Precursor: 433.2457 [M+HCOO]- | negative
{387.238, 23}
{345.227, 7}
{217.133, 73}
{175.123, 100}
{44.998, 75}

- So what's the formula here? C21H32N4O3
- In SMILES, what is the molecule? CC(=O)Nc1ccc(C(=O)NCCCN2CCOCC2)c(N2CCCCC2)c1
- What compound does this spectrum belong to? 4-ACETAMIDO-N-[3-(MORPHOLIN-4-YL)PROPYL]-2-(PIPERIDIN-1-YL)BENZAMIDE
- Instrument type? Orbitrap ID-X
- Energy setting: 60% (normalized)
